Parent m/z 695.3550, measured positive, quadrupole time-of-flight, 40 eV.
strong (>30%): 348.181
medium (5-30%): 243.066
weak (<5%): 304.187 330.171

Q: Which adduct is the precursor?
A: [2M+H]+
Q: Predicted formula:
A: C19H25NO5
Q: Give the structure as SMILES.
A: CC(C)(C)CN1C(=O)CCC(C(=O)O)C1c1cccc2c1OCCO2
